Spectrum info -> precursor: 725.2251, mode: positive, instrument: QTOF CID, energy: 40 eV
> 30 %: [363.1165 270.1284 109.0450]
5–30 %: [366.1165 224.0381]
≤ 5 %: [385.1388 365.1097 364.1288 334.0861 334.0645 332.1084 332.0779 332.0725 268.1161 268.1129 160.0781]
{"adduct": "[2M+H]+", "neutral_mass": "362.1100", "formula": "C18H19FN2O3S", "diagnostic_ions": "109.0450 = fluorobenzyl", "name": "N-[(2-fluorophenyl)methyl]-N-methyl-4-(2-oxopyrrolidin-1-yl)benzene-1-sulfonamide", "smiles": "CN(Cc1ccccc1F)S(=O)(=O)c1ccc(N2CCCC2=O)cc1"}
